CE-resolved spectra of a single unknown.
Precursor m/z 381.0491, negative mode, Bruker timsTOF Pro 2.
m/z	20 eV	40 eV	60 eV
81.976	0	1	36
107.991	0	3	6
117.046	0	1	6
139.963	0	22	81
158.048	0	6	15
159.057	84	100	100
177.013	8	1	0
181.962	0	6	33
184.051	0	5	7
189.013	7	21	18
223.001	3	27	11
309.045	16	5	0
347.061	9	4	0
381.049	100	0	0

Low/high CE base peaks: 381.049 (C18H13N4O2S2-) / 159.057 (C9H7N2O-).
1. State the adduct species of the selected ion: [M-H]-
2. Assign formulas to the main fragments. 223.001 C9H7N2OS2-, 189.013 C9H5N2OS-, 181.962 C6H2N2OS2-, 159.057 C9H7N2O-, 158.048 C9H6N2O-
3. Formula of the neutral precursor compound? C18H14N4O2S2
4. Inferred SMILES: C=CCn1c(SCc2nc3ccccc3c(=O)[nH]2)nc2ccsc2c1=O
